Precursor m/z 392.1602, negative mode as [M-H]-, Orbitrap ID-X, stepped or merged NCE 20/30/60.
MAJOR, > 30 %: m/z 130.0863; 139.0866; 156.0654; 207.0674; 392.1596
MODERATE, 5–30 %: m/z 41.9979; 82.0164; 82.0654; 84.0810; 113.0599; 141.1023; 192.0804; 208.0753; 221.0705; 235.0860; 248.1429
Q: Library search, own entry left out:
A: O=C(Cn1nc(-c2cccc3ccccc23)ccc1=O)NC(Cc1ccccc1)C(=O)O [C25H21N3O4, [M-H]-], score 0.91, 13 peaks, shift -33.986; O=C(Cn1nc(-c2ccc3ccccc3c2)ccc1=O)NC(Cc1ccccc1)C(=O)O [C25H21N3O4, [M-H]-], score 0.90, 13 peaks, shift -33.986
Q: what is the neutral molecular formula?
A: C22H23N3O4
Q: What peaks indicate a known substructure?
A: 41.9979 = cyanate
Q: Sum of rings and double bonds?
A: 13
Q: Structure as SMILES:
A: O=C(O)C(CC(C)C)NC(=O)Cn1nc(-c2cccc3ccccc23)ccc1=O
